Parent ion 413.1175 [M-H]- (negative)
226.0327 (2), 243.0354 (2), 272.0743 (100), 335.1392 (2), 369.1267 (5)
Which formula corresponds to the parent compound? C21H22N2O5S. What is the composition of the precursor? C21H21N2O5S-. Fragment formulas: 369.1267 C20H21N2O3S-, 272.0743 C15H14NO2S-. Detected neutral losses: CO2 (carbon dioxide) to 369.1267. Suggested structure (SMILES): CCOc1ccc2ccccc2c1C(=O)NC1C(=O)N2C1SC(C)(C)C2C(=O)O. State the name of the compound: nafcillin. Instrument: Orbitrap ID-X. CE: NCE 15%.
